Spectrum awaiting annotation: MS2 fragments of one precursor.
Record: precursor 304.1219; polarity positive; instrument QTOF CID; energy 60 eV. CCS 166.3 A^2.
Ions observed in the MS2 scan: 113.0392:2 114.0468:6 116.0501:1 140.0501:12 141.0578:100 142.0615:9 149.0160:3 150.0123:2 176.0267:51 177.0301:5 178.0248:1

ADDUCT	[M+H]+
FORMULA	C16H18ClN3O
SMILES	NC(=O)CC1CCN(Cc2cc(Cl)cc3cccnc23)C1
